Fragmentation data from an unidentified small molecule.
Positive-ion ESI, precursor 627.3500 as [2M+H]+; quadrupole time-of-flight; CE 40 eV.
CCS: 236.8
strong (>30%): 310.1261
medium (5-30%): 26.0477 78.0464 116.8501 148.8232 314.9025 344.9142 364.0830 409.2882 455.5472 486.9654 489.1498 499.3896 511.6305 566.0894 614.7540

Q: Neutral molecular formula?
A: C16H27NO3S
Q: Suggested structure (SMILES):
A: CS(=O)(=O)C1CCCC(NC(=O)CC2CC3CCC2C3)C1
